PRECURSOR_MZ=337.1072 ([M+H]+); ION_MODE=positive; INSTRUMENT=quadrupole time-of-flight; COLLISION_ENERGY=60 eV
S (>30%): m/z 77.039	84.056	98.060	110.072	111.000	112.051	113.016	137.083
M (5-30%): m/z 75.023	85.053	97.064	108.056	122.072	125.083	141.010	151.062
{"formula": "C15H17ClN4O3", "smiles": "Clc1ccccc1OCC(=O)N1CCOC(c2nncn2C)C1"}
